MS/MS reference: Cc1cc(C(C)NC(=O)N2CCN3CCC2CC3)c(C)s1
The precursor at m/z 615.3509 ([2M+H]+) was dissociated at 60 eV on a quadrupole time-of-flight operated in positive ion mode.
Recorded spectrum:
# Peak m/z;Abund
139.0571;100.0
308.1799;91.8
127.1232;68.6
84.0807;14.3
98.0964;10.8
72.0822;4.3
